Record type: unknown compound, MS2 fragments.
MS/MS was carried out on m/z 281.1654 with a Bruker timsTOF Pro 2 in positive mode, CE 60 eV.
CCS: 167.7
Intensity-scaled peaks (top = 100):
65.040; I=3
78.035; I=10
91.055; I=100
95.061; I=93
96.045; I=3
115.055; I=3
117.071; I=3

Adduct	[M+H]+
Formula	C18H20N2O
Smiles	O=C(Nc1ccncc1)C1CCCC1Cc1ccccc1
